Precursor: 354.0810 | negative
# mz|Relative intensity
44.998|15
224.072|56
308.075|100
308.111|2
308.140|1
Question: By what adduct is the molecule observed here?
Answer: [M+HCOO]-
Question: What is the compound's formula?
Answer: C15H16FNO3S
Question: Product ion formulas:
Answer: 308.075 C15H15FNO3S-
Question: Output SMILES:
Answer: COc1ccc(C(=O)NCC(C)(O)c2cccs2)cc1F
Question: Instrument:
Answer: Orbitrap ID-X
Question: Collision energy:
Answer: NCE 15%
